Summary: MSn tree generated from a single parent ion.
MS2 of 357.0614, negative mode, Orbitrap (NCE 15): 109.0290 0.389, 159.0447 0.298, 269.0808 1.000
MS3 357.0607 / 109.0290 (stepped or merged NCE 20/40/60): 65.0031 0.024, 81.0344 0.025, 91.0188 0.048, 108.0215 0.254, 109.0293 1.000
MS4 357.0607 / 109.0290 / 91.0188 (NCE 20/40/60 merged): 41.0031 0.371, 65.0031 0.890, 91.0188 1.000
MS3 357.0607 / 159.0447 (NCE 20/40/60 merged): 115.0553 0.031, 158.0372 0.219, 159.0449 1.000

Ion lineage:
C18H13O8-, minus C12H8O6 gives C6H5O2-, minus H2O gives C6H3O-
C18H13O8-, minus C8H6O6 gives C10H7O2-
By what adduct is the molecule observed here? [M-H]-
What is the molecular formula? C18H14O8
Deduced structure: O=C(O)C=Cc1ccc(O)c(O)c1C(=Cc1ccc(O)c(O)c1)C(=O)O
